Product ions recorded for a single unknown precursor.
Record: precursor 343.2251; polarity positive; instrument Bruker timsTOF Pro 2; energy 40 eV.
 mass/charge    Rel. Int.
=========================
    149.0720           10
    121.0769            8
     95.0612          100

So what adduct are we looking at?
[M+H]+
What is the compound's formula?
C18H26N6O
Elucidated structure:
CN(C)c1ccc(C(=O)N2CCCN(Cc3cnn(C)c3)CC2)nc1
